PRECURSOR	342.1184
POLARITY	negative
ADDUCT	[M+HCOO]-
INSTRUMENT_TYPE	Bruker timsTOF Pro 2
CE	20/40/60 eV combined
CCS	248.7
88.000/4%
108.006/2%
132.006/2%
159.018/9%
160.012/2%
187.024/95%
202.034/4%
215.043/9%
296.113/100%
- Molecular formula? C13H14F3N5
- The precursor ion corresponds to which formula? C14H15F3N5O2-
- Top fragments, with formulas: 296.113 C13H13F3N5-; 202.034 C6H3F3N5-; 187.024 C6H2F3N4-
- What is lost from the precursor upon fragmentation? CH2O2 (formic acid from the adduct) to 296.113
- Compound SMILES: FC(F)(F)c1nnc2ccc(NCC3CC=CCC3)nn12
